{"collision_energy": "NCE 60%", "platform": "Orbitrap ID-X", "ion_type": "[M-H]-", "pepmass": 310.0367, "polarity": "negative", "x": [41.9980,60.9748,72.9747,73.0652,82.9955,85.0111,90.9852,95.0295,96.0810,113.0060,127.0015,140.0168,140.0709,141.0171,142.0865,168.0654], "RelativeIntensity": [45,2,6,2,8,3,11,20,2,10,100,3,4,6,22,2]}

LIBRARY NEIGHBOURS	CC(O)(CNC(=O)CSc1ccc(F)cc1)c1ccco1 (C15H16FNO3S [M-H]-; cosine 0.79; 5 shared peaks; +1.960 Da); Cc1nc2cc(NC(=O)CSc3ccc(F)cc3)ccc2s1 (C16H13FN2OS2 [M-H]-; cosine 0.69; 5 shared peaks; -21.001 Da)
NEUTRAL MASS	311.0450
FORMULA	C14H14FNO2S2
GROUPS	amide; alcohol; thioether; benzene ring; thiophene; aryl fluoride
SMILES	S(CC(=O)NCC(O)c1ccsc1)c1ccc(F)cc1
